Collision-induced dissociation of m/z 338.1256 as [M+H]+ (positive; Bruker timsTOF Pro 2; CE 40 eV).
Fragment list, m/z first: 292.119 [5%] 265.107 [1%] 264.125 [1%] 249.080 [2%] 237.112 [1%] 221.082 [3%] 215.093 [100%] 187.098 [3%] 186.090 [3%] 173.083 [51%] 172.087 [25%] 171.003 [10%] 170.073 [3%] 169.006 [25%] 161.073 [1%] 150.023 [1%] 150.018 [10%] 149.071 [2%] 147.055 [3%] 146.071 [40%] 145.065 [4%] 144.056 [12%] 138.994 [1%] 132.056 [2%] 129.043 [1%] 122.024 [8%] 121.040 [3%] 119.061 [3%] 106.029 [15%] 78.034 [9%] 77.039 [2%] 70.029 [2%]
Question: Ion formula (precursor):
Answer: C17H16N5O3+
Question: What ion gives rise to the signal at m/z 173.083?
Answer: C9H9N4+
Question: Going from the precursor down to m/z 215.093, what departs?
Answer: C6H5NO2
Question: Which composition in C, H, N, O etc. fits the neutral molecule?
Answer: C17H15N5O3
Question: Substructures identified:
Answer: carboxylic acid; amide; nitrile; pyridine; piperazine
Question: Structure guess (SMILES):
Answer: N#Cc1cccnc1N1CCN(C(=O)c2ccc(C(=O)O)nc2)CC1
Question: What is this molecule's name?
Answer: 5-[4-(3-cyanopyridin-2-yl)piperazine-1-carbonyl]pyridine-2-carboxylic acid
